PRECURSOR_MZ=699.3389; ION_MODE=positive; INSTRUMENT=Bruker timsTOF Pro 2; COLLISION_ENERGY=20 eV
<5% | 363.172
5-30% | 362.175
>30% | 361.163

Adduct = [2M+Na]+
Formula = C19H22N4O2
Precursor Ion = C38H44N8NaO4+
